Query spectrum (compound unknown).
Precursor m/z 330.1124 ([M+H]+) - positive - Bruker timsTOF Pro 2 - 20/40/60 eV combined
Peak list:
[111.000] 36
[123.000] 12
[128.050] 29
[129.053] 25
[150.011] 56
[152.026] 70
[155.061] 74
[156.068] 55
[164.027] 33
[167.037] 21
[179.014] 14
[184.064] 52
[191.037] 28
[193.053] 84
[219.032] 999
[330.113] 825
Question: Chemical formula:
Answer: C16H16ClN5O
Question: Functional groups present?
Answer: amide, benzene ring, pyrazole, aryl chloride
Question: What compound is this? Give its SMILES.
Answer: CCn1cc(NC(=O)c2cnn(-c3ccccc3Cl)c2C)cn1
